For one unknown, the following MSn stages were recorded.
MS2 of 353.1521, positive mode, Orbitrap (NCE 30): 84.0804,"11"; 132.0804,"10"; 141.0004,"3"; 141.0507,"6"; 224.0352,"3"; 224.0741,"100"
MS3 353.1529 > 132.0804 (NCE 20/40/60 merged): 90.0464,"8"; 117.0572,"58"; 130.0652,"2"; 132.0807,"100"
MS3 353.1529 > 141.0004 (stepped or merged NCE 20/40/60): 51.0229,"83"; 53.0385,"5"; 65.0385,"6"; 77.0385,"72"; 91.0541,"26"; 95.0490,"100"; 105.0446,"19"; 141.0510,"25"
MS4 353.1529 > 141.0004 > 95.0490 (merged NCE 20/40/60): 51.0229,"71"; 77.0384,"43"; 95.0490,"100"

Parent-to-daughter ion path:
C17H25N2O4S+ -(C8H15NO4S)-> C9H10N+
C17H25N2O4S+ -(C11H20N2O2)-> C6H5O2S+
Q: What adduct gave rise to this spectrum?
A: [M+H]+
Q: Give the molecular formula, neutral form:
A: C17H24N2O4S
Q: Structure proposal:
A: C1COC(CNC(=O)C2CCCCN2S(=O)(=O)c2ccccc2)C1
